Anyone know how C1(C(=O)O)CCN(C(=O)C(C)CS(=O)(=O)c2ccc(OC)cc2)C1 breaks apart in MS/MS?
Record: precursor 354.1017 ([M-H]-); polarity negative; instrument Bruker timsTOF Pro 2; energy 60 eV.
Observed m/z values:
107.0500 100 C7H7O-
92.0262 49 C6H4O-
171.0119 45 C7H7O3S-
108.0212 36 C6H4O2-
155.9888 12 C6H4O3S-
63.9615 6 O2S-
123.0461 2
CCS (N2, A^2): 184.6
